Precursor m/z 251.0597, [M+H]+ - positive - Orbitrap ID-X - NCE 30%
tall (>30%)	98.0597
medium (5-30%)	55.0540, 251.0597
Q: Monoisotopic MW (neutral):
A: 250.0524
Q: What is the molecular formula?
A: C10H10N4O2S
Q: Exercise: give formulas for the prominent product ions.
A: 98.0597 C5H8NO+, 55.0540 C4H7+
Q: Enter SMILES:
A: O=C(c1nnc(-c2cscn2)o1)N1CCCC1
